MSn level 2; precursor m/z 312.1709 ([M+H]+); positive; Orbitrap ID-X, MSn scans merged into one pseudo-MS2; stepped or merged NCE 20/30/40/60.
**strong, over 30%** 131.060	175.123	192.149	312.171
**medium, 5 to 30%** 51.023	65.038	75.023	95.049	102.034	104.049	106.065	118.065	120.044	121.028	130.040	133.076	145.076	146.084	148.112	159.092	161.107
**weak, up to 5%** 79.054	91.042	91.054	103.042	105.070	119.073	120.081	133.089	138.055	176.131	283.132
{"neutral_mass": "311.1634", "precursor_ion": "C18H22N3O2+", "fragments": "192.149 C11H18N3+; 175.123 C11H15N2+; 161.107 C10H13N2+; 146.084 C9H10N2+; 131.060 C8H7N2+; 121.028 C7H5O2+; 104.049 C7H6N+; 65.038 C5H5+", "formula": "C18H21N3O2", "rdbe": "10", "class": "Benzenoids > Benzene and substituted derivatives > Benzoic acids and derivatives", "groups": "amide, phenol, aniline nitrogen, benzene ring", "smiles": "CCN(CC)c1ccc(C=NNC(=O)c2ccc(O)cc2)cc1"}
